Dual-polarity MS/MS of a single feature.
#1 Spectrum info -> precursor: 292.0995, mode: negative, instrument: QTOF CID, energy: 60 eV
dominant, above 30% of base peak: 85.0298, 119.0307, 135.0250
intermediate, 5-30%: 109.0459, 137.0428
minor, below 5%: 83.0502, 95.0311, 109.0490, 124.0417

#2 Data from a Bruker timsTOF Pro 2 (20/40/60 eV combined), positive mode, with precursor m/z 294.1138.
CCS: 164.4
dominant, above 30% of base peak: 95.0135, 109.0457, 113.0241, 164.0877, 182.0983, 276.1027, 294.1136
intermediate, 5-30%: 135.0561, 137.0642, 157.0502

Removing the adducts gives 293.1068 from 292.0995 as [M-H]-; 293.1065 from 294.1138 as [M+H]+.
formula: C15H16FNO4
fragments: from the [M+H]+ precursor, 276.1027 C15H15FNO3+; 182.0983 C10H13FNO+; 164.0877 C10H11FN+; 157.0502 C7H9O4+; 109.0457 C7H6F+
smiles: O=C(O)C1(C(=O)N2CCOC(c3ccc(F)cc3)C2)CC1
